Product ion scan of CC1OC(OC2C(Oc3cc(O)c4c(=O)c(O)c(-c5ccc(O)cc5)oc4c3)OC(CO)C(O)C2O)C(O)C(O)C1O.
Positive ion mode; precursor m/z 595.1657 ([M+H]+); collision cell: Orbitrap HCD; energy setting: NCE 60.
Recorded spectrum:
287.0555	999
165.0182	32
153.0180	40
121.0282	27
97.0281	26
85.0281	132
71.0488	87
69.0332	28
